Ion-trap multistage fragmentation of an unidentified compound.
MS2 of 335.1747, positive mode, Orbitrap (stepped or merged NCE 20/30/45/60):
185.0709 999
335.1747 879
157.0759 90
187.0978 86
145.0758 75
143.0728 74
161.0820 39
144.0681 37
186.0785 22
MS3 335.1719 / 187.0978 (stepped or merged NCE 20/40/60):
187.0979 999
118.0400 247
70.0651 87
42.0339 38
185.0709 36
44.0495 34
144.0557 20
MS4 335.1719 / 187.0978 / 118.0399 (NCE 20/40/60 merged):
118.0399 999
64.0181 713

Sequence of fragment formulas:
C21H23N2O2+, minus C9H10NO gives C12H13NO+
{"adduct": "[M+H]+", "formula": "C21H22N2O2", "smiles": "Cc1ccc(C(C)C)c(OCC(=O)Nc2cccc3ncccc23)c1"}
